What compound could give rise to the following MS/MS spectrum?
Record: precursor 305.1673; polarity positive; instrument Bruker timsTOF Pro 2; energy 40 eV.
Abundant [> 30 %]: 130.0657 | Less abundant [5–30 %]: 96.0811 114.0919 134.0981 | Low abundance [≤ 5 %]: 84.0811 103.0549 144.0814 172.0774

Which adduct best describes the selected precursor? [M+H]+
Deduce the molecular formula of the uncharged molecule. C17H21FN2O2
Structure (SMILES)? O=C(CCc1ccc2[nH]ccc2c1)N1CCCC(F)(CO)C1
